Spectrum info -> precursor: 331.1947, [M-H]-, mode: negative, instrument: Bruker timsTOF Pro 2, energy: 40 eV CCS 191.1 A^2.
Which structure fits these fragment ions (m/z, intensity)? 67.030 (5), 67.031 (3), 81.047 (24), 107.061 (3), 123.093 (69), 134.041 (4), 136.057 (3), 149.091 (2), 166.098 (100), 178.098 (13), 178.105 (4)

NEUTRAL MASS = 332.2012
FRAGMENTS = 178.098 C9H12N3O-, 166.098 C8H12N3O-, 134.041 C8H5FN-, 123.093 C7H11N2-, 67.030 C3H3N2-
FORMULA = C18H25FN4O
SMILES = CN(C)C(CNC(=O)c1cc(C(C)(C)C)n[nH]1)c1cccc(F)c1
NAME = 3-tert-butyl-N-[2-(dimethylamino)-2-(3-fluorophenyl)ethyl]-1H-pyrazole-5-carboxamide
